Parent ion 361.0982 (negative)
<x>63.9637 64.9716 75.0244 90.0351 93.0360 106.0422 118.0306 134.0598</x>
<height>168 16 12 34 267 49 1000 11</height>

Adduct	[M-H]-
Candidate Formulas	C16H18N4O4S (+1.7 ppm), C17H14N8S (-2.0 ppm), C12H24ClFN2O5S (-6.6 ppm), C12H11F5N8 (+7.7 ppm); 114 CHNOPSFCl formulas within 10 ppm
Formula	C16H18N4O4S
Smiles	Cn1cc(C2OCCC2NS(=O)(=O)Cc2noc3ccccc23)cn1
Instrument	Bruker timsTOF Pro 2
Collision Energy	60 eV
Ccs	180.9
